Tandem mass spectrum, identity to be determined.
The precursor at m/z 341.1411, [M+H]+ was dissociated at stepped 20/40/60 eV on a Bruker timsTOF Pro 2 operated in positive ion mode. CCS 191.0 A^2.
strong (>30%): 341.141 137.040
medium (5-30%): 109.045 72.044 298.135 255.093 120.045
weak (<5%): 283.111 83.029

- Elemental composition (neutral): C18H17FN4O2
- What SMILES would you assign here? Cc1ccc(C(=O)Nc2ccc(-c3nnc(N(C)C)o3)cc2)cc1F
